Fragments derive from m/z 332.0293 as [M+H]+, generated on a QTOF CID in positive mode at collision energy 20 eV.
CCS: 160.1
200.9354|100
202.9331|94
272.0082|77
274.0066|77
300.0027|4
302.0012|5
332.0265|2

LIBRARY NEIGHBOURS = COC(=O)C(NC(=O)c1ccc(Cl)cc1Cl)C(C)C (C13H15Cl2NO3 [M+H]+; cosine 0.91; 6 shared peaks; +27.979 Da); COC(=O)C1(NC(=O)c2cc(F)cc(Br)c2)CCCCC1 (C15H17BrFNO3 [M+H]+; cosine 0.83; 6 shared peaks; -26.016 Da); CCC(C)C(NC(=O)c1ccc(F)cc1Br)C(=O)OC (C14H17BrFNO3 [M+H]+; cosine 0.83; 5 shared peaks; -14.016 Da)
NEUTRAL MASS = 331.0219
FORMULA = C13H15BrFNO3
FRAGMENTS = 300.0027 C12H12BrFNO2+; 272.0082 C11H12BrFNO+; 200.9354 C7H3BrFO+
RDBE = 6
SMILES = O(C)C(=O)C(CCC)NC(=O)c1cc(F)ccc1Br
